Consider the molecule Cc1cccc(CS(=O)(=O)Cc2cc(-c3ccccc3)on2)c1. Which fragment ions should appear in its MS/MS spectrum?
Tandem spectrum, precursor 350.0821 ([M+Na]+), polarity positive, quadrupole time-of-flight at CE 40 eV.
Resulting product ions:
{"peaks": [[77.0378,5],[79.0542,7],[103.0539,7],[103.0567,3],[105.0703,100],[161.0939,3],[161.0989,5]]}
